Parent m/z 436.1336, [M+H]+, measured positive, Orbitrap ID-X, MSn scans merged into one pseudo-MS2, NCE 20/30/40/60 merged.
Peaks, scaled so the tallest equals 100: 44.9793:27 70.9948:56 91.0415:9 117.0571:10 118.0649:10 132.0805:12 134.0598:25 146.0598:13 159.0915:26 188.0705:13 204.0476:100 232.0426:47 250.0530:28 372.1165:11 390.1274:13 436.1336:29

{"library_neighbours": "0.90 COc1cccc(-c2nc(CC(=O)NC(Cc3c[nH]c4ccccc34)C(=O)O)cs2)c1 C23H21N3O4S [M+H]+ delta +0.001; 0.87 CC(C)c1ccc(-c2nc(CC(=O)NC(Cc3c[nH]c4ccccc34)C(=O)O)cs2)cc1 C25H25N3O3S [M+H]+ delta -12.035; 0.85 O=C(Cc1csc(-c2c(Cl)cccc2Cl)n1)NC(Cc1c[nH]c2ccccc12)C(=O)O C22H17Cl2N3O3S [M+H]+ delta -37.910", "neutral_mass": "435.1253", "formula": "C23H21N3O4S", "neutral_losses": "CH2O2 (formic acid (or H2O + CO)) to 390.1274", "rdbe": "15", "smiles": "COc1ccc(-c2nc(CC(=O)NC(Cc3c[nH]c4ccccc34)C(=O)O)cs2)cc1"}
